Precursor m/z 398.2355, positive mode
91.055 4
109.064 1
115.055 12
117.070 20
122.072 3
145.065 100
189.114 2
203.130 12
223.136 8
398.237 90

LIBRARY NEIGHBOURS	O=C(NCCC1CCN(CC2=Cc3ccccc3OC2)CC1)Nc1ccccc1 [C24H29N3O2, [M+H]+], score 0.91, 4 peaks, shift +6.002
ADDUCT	[M+H]+
FORMULA	C22H28FN5O
SMILES	CN(CC1CC(F)CN1c1ccnc(N(C)C)n1)C(=O)c1ccc2c(c1)CCC2
INSTRUMENT	Bruker timsTOF Pro 2
COLLISION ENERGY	stepped 20/40/60 eV
CCS	206.8
